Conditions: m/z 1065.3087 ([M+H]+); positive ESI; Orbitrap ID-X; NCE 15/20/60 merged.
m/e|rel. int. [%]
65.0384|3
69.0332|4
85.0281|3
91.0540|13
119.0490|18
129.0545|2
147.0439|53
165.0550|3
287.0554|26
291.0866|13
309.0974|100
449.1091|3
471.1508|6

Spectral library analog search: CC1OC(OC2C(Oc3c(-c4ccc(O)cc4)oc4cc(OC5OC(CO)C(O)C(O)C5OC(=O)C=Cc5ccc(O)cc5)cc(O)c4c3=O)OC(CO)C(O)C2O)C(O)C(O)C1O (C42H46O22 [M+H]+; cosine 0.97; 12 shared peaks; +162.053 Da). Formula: C48H56O27. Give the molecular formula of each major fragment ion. 471.1508 C21H27O12+; 449.1091 C21H21O11+; 147.0439 C9H7O2+; 119.0490 C8H7O+; 91.0540 C7H7+; 69.0332 C4H5O+. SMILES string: CC1OC(OC2C(Oc3c(-c4ccc(O)cc4)oc4cc(OC5OC(CO)C(O)C(OC6OC(CO)C(O)C(O)C6O)C5OC(=O)C=Cc5ccc(O)cc5)cc(O)c4c3=O)OC(CO)C(O)C2O)C(O)C(O)C1O.
